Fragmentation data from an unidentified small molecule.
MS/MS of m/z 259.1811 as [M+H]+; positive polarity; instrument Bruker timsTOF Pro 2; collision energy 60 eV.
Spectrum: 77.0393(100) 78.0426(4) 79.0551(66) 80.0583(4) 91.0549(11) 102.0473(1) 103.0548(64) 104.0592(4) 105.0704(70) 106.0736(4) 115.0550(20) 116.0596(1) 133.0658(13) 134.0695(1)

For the [M+H]+ case the neutral comes to 259.1811 - 1.0073 = 258.1738 Da.
With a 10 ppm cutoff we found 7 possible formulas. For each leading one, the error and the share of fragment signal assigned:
C13H23FN2O2 -2.1 ppm, 19%
C16H22N2O +2.4 ppm, 95%
C6H20F2N8O +3.9 ppm, 22%
C9H19FN8 +8.3 ppm, 69%
m/z 133.0658 cannot arise from C9H19FN8, but from C16H22N2O it is readily C9H9O+.
Fragment-based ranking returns C16H22N2O; error = +2.4 ppm, RDBE = 7.
Reading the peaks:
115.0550 C9H7+, loss of C7H16N2O
105.0704 C8H9+, loss of C8H14N2O
103.0548 C8H7+, loss of C8H16N2O
79.0551 C6H7+, loss of C10H16N2O
77.0393 C6H5+, loss of C10H18N2O; phenyl
Substructures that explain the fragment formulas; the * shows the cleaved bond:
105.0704 *c1ccccc1CC
103.0548 *c1ccccc1CC
79.0551 *c1ccccc1*
77.0393 *c1ccccc1*
Taken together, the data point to CCc1ccccc1C(=O)N1CC2CCC(N)C2C1 (C16H22N2O).
